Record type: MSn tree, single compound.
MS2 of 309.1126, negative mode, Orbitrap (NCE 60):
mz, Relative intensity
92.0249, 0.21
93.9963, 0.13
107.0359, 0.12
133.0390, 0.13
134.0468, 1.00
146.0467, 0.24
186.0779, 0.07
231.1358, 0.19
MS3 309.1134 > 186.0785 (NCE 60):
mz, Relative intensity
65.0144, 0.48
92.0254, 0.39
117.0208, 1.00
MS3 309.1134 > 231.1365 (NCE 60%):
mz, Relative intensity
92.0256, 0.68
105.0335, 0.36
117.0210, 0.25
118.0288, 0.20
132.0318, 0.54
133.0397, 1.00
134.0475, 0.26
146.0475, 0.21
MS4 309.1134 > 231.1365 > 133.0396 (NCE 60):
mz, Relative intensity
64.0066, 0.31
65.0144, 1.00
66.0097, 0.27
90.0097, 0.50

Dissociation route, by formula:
C12H17N6O2S- -(C3H9NO2S)-> C9H8N5-
C12H17N6O2S- -(CH2O2S)-> C11H15N6- -(C6H12N)-> C5H3N5-
Q: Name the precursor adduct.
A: [M-H]-
Q: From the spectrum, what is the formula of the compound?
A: C12H18N6O2S
Q: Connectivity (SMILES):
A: CS(=O)(=O)N1CCC(CNc2ncnc3[nH]ncc23)CC1
Q: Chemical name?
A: N-[(1-methanesulfonylpiperidin-4-yl)methyl]-1H-pyrazolo[3,4-d]pyrimidin-4-amine
